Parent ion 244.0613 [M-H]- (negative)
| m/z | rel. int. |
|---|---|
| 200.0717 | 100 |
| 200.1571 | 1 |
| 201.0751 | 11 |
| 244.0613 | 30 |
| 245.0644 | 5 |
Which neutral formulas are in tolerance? C13H11NO4 (-0.9 ppm), C5H13ClFN5O3 (-2.1 ppm), C8H12ClN5O2 (+2.5 ppm), C14H12FNS (+4.6 ppm), C6H16FN3O2S2 (+7.3 ppm); 17 CHNOPSFCl formulas within 10 ppm. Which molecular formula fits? C13H11NO4. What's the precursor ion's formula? C13H10NO4-. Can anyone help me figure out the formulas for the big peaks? 200.0717 C12H10NO2-. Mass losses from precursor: CO2 (carbon dioxide) to 200.0717. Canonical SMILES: Cc1[nH]c(=O)c(C(=O)O)cc1-c1ccc(O)cc1. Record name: 5-(4-hydroxyphenyl)-6-methyl-2-oxo-1,2-dihydropyridine-3-carboxylic acid. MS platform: Bruker timsTOF Pro 2. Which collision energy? 20 eV. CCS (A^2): 156.3.
